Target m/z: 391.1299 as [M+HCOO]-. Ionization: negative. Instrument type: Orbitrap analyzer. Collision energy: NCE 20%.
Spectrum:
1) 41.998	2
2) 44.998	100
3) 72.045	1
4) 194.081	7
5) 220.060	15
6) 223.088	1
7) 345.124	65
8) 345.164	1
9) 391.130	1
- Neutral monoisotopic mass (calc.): 346.1329
- Predicted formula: C18H19FN2O4
- Candidate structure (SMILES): CC(O)(CNC(=O)NCc1ccc(F)cc1)c1ccc2c(c1)OCO2
